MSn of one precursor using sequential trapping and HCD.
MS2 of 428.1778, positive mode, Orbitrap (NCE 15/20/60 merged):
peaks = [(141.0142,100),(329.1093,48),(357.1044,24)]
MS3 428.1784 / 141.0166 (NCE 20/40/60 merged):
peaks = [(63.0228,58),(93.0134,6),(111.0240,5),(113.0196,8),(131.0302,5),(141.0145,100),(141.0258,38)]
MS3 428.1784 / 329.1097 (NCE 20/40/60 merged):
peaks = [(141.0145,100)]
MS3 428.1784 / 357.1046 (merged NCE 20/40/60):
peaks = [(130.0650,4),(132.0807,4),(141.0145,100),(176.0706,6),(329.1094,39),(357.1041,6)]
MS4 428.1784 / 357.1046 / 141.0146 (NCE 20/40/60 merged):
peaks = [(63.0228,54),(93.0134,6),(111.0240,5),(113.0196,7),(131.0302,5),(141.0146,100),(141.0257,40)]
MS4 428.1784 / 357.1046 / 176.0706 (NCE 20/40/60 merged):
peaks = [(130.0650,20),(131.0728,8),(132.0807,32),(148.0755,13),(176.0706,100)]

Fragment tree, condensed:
C23H24F2N3O3+, minus C5H9NO gives C18H15F2N2O2+
C23H24F2N3O3+, minus C4H9N gives C19H15F2N2O3+, minus C12H12N2O2 gives C7H3F2O+
Q: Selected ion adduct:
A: [M+H]+
Q: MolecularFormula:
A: C23H23F2N3O3
Q: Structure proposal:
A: N1(C(=O)c2c(F)cccc2F)Cc2cc(NC(C)=O)ccc2CC1C(=O)N1CCCC1
Q: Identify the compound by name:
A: N-[2-(2,6-DIFLUOROBENZOYL)-3-(PYRROLIDINE-1-CARBONYL)-1,2,3,4-TETRAHYDROISOQUINOLIN-7-YL]ACETAMIDE
